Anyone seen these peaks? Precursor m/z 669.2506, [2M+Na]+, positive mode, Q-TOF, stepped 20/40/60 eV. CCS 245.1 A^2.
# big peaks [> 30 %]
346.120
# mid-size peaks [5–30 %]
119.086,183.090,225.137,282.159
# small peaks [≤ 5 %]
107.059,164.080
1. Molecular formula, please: C15H21N3O3S
2. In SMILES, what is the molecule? CCCn1c(CO)nnc1S(=O)(=O)Cc1c(C)cccc1C
